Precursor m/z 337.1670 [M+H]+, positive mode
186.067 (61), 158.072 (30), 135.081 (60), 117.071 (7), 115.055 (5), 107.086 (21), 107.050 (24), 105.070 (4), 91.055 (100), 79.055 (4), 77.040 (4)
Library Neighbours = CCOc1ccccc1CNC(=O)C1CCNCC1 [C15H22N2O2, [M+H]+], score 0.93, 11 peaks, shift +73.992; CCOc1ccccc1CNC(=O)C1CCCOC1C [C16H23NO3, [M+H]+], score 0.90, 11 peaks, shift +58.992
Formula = C19H20N4O2
Diagnostic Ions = 91.055 = benzyl/tropylium, 77.040 = phenyl
Groups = amide, benzene ring
Smiles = CCOc1ccccc1CNC(=O)c1ccc(-c2ncn(C)n2)cc1
Instrument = Bruker timsTOF Pro 2
Collision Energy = 40 eV
Ccs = 185.9
